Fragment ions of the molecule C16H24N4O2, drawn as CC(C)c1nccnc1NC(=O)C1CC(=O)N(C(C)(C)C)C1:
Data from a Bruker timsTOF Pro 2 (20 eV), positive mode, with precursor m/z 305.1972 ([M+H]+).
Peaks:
86.096 3 C5H12N+
138.103 13 C7H12N3+
192.112 2 C10H14N3O+
220.108 11 C11H14N3O2+
232.109 3 C12H14N3O2+
249.135 100 C12H17N4O2+
305.197 10 C16H25N4O2+
